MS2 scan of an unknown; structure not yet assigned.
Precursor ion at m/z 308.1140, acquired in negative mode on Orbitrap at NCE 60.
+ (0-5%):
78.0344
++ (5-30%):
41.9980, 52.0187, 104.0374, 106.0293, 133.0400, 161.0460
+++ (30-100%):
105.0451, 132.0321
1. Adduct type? [M-H]-
2. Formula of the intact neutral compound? C16H15N5O2
3. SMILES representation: O=C(NCCc1ccccc1)Nc1ccc2[nH]nnc(=O)c2c1
